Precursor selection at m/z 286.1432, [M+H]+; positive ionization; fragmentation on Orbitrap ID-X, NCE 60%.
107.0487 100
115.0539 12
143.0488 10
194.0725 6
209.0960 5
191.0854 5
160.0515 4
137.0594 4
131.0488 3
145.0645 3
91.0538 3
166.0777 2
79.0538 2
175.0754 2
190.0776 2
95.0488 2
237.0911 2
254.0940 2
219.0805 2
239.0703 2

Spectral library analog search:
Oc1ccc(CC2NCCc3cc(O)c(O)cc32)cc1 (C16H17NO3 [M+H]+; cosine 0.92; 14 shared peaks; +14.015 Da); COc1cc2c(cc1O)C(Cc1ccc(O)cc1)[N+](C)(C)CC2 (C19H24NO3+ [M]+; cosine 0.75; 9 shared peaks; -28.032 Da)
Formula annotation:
C17H19NO3
Annotated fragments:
209.0960 C15H13O+; 194.0725 C14H10O+; 143.0488 C10H7O+; 115.0539 C9H7+; 107.0487 C7H7O+
Assigned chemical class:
Isoquinolines and derivatives
Exam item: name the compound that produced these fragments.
Coclaurine
Canonical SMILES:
COc1cc2c(cc1O)C(Cc1ccc(O)cc1)NCC2
Which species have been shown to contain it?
Annona muricata, Stephania excentrica and others
